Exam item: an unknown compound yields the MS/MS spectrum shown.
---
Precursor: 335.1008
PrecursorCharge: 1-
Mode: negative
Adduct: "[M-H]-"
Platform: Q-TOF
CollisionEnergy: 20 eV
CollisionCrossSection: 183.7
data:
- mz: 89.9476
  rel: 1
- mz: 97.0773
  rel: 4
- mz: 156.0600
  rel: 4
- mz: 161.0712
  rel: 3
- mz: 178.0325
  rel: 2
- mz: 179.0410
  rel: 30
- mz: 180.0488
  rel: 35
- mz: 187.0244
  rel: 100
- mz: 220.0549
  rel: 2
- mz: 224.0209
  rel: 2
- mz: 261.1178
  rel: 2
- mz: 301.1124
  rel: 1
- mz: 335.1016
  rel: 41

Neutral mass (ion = [M-H]-): 335.1008 + 1.0073 = 336.1081 Da.
Elemental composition C15H20N4OS2 (+0.7 ppm, RDBE 8), picked from 80 formulas within 10 ppm.
Peak-by-peak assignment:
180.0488 C9H10NOS-, loss of C6H9N3S
156.0600 C6H10N3S-, loss of C9H9NOS
Which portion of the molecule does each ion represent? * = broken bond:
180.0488 *SCC(=O)Nc1ccccc1C
156.0600 *c1nnc(NCC(C)C)s1
So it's Cc1ccccc1NC(=O)CSc1nnc(NCC(C)C)s1, which fits C15H20N4OS2.
